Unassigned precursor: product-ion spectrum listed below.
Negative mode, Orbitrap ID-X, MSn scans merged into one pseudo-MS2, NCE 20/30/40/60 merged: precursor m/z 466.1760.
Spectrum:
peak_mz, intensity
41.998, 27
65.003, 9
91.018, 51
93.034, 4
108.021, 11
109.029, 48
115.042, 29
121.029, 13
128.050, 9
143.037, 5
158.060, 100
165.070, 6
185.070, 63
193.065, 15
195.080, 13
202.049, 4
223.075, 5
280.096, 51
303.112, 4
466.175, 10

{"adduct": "[M-H]-", "formula": "C28H25N3O4", "smiles": "CN1C(=O)c2ccccc2C(C(=O)NCCc2c[nH]c3ccccc23)C1c1ccc2c(c1)OCO2"}
